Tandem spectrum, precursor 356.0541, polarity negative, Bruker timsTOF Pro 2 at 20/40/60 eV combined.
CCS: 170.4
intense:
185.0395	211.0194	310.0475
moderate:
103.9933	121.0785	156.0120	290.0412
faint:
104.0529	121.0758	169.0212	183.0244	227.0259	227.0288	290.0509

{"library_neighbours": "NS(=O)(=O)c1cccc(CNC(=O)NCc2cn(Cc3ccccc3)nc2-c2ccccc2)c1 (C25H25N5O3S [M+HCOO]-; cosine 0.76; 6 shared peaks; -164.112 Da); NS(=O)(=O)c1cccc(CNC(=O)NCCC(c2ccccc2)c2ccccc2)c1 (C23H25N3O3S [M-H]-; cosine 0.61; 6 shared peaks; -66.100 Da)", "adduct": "[M+HCOO]-", "formula": "C10H12F3N3O3S", "fragments": "310.0475 C10H11F3N3O3S-; 290.0412 C10H10F2N3O3S-; 185.0395 C7H9N2O2S-; 156.0120 C6H6NO2S-", "neutral_losses": "CH2O2 (formic acid from the adduct) to 310.0475", "groups": "sulfonamide; urea; benzene ring; trifluoromethyl", "smiles": "NS(=O)(=O)c1ccc(CNC(=O)NCC(F)(F)F)cc1"}
